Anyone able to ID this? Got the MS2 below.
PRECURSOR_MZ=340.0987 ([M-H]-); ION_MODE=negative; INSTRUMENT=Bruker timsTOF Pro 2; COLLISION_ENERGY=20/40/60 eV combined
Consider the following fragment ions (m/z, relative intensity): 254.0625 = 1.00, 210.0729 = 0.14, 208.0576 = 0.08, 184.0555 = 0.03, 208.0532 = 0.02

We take [M-H]-, so the intact neutral weighs 340.0987 + 1.0073 = 341.1060 Da.
Formula: C19H16FNO4, -1.1 ppm, RDBE 12 (one of 74 candidates at 10 ppm).
Consistent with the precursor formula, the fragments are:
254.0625 C15H9FNO2-, loss of C4H6O2
210.0729 C14H9FN-, loss of C5H6O4
208.0576 C14H7FN-, loss of C5H8O4
184.0555 C12H7FN-, loss of C7H8O4
Proposed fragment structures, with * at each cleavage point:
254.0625 *Oc1cc2c(cc1-c1cc(F)cc(C#N)c1)CCO2
The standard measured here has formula C19H16FNO4 and structure CC(C)(Oc1cc2c(cc1-c1cc(F)cc(C#N)c1)CCO2)C(=O)O.
